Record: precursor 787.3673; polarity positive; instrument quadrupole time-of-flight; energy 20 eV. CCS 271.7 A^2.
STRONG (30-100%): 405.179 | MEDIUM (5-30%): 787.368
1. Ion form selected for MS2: [2M+Na]+
2. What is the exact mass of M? 382.1893
3. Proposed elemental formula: C22H26N2O4
